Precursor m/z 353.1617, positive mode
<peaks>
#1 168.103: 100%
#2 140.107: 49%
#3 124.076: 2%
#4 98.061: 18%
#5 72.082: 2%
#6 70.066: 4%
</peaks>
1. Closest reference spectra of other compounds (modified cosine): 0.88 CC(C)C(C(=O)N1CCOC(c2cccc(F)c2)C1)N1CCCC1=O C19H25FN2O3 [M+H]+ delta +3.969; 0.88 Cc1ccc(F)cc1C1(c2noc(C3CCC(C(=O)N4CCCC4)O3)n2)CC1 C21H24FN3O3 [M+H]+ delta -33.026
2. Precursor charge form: [M+H]+
3. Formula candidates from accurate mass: C11H22ClFN8O2 (+1.7 ppm), C19H20N4O3 (+2.5 ppm), C14H26F2N4S2 (-6.5 ppm), C10H23F3N4O6 (-7.2 ppm), C13H25ClN4O5 (+8.7 ppm); 55 CHNOPSFCl formulas within 10 ppm
4. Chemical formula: C19H20N4O3
5. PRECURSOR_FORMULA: C19H21N4O3+
6. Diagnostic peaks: 70.066 = pyrrolinium (proline/pyrrolidine immonium)
7. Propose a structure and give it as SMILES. O=C(C1CCC(c2nc(-c3cc4ccccc4[nH]3)no2)O1)N1CCCC1
8. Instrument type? Bruker timsTOF Pro 2
9. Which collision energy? 20/40/60 eV combined
